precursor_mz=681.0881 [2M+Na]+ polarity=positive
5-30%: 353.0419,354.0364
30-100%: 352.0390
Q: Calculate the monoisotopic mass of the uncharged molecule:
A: 329.0489
Q: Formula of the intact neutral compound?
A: C14H16ClNO4S
Q: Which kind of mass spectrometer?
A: Bruker timsTOF Pro 2
Q: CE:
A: stepped 20/40/60 eV
Q: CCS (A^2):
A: 250.3
